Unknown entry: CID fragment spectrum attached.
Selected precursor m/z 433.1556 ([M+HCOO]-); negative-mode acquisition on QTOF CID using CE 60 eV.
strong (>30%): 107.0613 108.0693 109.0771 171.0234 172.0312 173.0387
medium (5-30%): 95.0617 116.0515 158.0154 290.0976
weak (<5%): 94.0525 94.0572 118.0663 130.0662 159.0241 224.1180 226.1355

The [M+HCOO]- assignment implies a neutral mass of 433.1556 - 44.9982 = 388.1574 Da.
Elemental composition C19H24N4O3S (+1.3 ppm, RDBE 10), picked from 112 formulas within 10 ppm.
So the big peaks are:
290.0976 C14H16N3O2S-, loss of C6H9NO3
173.0387 C6H9N2O2S-, loss of C14H16N2O3
172.0312 C6H8N2O2S-, loss of C14H17N2O3
171.0234 C6H7N2O2S-, loss of C14H18N2O3
109.0771 C6H9N2-, loss of C14H16N2O5S
108.0693 C6H8N2-, loss of C14H17N2O5S
107.0613 C6H7N2-, loss of C14H18N2O5S
Q: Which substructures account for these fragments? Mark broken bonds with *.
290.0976 *Cn1nc(C)c(S(=O)(=O)N2CCc3ccccc32)c1C
173.0387 *Cn1nc(C)c(S(*)(=O)=O)c1C
172.0312 *Cn1nc(C)c(S(*)(=O)=O)c1C
171.0234 *Cn1nc(C)c(S(*)(=O)=O)c1C
With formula C19H24N4O3S, the structure that explains the spectrum is Cc1nn(CC(=O)NCC2CC2)c(C)c1S(=O)(=O)N1CCc2ccccc21.
